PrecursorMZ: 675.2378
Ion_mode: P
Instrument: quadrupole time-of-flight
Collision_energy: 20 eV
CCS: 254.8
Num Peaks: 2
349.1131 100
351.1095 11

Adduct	[2M+Na]+
Formula	C14H22N4OS2
Precursor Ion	C28H44N8NaO2S4+
